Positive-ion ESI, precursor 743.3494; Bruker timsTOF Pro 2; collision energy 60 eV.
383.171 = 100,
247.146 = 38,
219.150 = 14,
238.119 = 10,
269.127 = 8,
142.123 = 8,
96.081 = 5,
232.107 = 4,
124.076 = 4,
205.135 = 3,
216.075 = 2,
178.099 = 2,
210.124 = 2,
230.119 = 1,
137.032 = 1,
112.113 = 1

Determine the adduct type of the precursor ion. [2M+Na]+
Calculate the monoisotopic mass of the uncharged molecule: 360.1798
Deduce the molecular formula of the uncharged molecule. C18H24N4O4
In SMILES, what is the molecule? COCc1nc(C2CCCCCN2C(=O)c2noc3c2CCCC3)no1
